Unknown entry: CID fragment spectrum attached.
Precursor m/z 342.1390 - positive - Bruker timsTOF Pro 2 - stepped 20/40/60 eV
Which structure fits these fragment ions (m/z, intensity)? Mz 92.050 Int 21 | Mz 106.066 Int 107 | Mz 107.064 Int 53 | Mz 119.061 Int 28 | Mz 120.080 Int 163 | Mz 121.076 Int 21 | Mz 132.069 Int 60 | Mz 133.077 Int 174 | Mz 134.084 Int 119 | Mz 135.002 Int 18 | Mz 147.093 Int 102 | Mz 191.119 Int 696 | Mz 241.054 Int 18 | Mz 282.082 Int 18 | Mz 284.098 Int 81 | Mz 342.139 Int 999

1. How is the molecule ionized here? [M+H]+
2. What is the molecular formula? C17H19N5OS
3. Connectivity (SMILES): CC1CN(c2ccc(CNc3ncnc4sccc34)cn2)CCO1
